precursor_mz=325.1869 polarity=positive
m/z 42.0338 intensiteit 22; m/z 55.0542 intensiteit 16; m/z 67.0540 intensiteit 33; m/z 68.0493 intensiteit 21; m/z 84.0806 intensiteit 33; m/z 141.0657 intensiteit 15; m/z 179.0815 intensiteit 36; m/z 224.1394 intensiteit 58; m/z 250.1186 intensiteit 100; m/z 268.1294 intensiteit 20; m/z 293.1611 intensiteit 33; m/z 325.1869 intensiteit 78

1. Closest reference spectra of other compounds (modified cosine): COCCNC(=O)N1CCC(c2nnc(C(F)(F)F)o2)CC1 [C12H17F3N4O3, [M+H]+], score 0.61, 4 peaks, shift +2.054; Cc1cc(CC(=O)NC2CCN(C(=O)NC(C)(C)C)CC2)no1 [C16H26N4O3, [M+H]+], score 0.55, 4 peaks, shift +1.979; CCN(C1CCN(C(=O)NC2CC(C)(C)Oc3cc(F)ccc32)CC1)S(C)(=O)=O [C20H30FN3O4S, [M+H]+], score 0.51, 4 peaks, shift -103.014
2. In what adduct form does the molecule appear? [M+H]+
3. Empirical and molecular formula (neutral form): C15H24N4O4
4. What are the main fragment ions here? 293.1611 C14H21N4O3+; 250.1186 C12H16N3O3+; 224.1394 C11H18N3O2+; 179.0815 C9H11N2O2+; 84.0806 C5H10N+
5. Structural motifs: imide; methoxy; urea; piperidine
6. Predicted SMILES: COCCNC(=O)N1CCC(N2CC(=O)N(C3CC3)C2=O)CC1
7. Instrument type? Orbitrap ID-X, MSn scans merged into one pseudo-MS2
8. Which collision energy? merged NCE 20/30/40/60
